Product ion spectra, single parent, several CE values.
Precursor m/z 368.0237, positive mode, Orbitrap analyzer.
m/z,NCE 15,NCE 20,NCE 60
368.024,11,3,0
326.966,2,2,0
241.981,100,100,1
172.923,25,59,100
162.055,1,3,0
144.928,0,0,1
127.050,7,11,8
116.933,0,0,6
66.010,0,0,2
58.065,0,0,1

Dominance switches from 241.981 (C9H9BrNO2+) to 172.923 (C5H2BrO2+) across the collision energy range.
ADDUCT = [M+H]+
FRAGMENTS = 241.981 C9H9BrNO2+; 172.923 C5H2BrO2+; 127.050 C5H7N2O2+
FORMULA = C14H14BrN3O4
SMILES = COc1nccnc1OC1CCN(C(=O)c2ccc(Br)o2)C1
